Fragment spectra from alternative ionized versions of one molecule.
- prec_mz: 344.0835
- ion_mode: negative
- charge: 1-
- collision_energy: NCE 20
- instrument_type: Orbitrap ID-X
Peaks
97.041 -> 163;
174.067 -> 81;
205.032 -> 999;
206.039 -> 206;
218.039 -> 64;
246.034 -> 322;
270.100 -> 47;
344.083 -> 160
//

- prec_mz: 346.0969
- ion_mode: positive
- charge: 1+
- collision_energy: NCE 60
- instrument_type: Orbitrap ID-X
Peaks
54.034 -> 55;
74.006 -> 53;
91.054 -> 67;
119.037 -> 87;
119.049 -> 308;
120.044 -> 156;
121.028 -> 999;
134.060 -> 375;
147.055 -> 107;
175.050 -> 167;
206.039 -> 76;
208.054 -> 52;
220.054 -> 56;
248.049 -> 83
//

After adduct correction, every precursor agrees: 345.0908 from 344.0835 as [M-H]-; 345.0896 from 346.0969 as [M+H]+.
Formula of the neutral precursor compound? C15H15N5O3S
MS2 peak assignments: from the [M+H]+ precursor, 248.049 C11H10N3O2S+; 220.054 C10H10N3OS+; 206.039 C9H8N3OS+; 74.006 C2H4NS+; 54.034 C3H4N+
Q: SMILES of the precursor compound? Cc1cc(NC(=O)CSc2nnc(-c3ccc(O)cc3)n2C)no1
